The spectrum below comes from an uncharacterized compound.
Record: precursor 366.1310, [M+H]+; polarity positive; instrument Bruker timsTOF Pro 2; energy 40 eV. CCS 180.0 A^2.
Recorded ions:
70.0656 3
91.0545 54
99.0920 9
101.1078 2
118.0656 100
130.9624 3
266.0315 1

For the [M+H]+ case the neutral comes to 366.1310 - 1.0073 = 365.1237 Da.
Of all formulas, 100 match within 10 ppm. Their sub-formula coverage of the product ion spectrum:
C13H20FN3O8 +0.8 ppm, 100%
C17H23N3O2S2 +1.5 ppm, 100%
C14H24FN3O3S2 -1.6 ppm, 100%
The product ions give C17H23N3O2S2 and C13H20FN3O8 the same support; formula: C17H23N3O2S2 (+1.5 ppm, RDBE 8).
Top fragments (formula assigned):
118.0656 C8H8N+, loss of C9H16N2O2S2
99.0920 C5H11N2+, loss of C12H13NO2S2
91.0545 C7H7+, loss of C10H17N3O2S2; benzyl/tropylium
Likely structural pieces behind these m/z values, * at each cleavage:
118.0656 *Cc1ccc(CN*)cc1
99.0920 *N1CCN(C)CC1
Best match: CN1CCN(Cc2ccc(CNS(=O)(=O)c3cccs3)cc2)CC1 [C17H23N3O2S2]
